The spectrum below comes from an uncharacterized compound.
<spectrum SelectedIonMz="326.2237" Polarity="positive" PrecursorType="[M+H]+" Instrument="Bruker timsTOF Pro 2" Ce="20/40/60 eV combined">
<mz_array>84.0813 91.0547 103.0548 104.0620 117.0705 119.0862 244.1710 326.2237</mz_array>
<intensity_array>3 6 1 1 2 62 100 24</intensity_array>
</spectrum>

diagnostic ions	91.0547 = benzyl/tropylium
formula	C20H27N3O
rdbe	9
smiles	Cc1ccc(CCC(=O)N2CCCC2Cn2ccnc2C)c(C)c1
